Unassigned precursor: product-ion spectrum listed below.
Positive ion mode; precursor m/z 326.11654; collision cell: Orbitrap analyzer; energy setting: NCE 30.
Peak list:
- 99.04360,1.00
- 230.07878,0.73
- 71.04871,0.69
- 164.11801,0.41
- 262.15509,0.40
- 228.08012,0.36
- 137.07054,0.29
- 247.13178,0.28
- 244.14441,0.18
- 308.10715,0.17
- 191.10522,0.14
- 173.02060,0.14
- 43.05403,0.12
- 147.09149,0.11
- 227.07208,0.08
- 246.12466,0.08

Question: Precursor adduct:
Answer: [M+H]+
Question: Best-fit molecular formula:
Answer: C14H19N3O4S
Question: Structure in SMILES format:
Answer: Cc1cc2c(cc1NC(=O)C1CCOC1)N(C)S(=O)(=O)N2C
